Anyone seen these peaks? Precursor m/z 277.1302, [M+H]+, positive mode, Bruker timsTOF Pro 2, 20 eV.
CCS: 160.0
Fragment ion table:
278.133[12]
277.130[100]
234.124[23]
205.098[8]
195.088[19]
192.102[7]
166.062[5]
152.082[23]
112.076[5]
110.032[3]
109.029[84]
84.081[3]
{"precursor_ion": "C13H17N4O3+", "fragments": "234.124 C12H16N3O2+; 195.088 C8H11N4O2+; 192.102 C11H14NO2+; 152.082 C7H10N3O+; 109.029 C6H5O2+", "diagnostic_ions": "84.081 = tetrahydropyridinium (piperidine type)", "formula": "C13H16N4O3", "smiles": "Cc1cocc1C(=O)N1CCCC(c2nnc(N)o2)C1"}
